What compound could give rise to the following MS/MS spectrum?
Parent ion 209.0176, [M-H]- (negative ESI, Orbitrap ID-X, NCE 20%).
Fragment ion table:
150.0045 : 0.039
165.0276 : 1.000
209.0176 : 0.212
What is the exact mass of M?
210.0252
Parent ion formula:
C6H4F3N2O3-
What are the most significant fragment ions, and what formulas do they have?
165.0276 C5H4F3N2O-; 150.0045 C4HF3N2O-
Top-ranked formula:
C6H5F3N2O3
Putative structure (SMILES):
FC(F)(F)C1=NN(CC(=O)O)C(=O)C1
